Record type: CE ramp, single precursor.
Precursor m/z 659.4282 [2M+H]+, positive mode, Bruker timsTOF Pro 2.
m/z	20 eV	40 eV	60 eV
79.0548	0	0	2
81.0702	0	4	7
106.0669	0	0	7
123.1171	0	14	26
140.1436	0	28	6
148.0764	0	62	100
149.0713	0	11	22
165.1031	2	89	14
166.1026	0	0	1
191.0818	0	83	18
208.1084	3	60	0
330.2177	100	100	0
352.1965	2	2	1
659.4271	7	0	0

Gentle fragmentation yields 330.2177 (C19H28N3O2+) as the main ion, while stronger fragmentation makes 148.0764 (C9H10NO+) the main ion.
{"fragments": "330.2177 C19H28N3O2+; 208.1084 C10H14N3O2+; 191.0818 C10H11N2O2+; 165.1031 C9H13N2O+; 149.0713 C8H9N2O+; 148.0764 C9H10NO+; 140.1436 C9H18N+; 123.1171 C9H15+", "formula": "C19H27N3O2", "smiles": "CC(=O)Nc1cccc(CNC(=O)NC(C)C2CC3CCC2C3)c1"}
